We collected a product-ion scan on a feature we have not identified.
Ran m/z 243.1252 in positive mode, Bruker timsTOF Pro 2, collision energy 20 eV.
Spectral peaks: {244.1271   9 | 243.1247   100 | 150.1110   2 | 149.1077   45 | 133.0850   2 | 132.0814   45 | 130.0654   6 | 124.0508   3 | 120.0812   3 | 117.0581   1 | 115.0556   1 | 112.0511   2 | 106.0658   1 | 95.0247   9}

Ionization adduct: [M+H]+
Anyone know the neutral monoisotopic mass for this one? 242.1168
PRECURSOR_FORMULA: C13H15N4O+
Proposed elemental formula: C13H14N4O
Tentative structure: O=C(c1cnc[nH]1)N1CCCC1c1cccnc1
